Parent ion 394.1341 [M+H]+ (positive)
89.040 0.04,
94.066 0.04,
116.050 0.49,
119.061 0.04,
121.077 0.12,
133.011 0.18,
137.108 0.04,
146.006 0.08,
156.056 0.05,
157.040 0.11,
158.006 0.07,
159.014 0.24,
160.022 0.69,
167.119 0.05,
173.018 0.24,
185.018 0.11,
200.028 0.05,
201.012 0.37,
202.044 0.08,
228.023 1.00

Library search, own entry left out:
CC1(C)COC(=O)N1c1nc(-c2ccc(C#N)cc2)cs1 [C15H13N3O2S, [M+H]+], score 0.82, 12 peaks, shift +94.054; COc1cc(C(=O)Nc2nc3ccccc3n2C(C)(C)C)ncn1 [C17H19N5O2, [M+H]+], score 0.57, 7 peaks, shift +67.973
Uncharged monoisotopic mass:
393.1259
Give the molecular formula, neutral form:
C20H19N5O2S
Fragment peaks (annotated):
228.023 C11H6N3OS+; 201.012 C10H5N2OS+; 173.018 C9H5N2S+; 160.022 C9H6NS+; 116.050 C8H6N+
Degrees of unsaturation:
14
Putative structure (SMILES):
CCn1nccc1C1OCCC1C(=O)Nc1nc(-c2ccc(C#N)cc2)cs1
Instrument:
Bruker timsTOF Pro 2
Energy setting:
60 eV
Collision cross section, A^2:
205.7
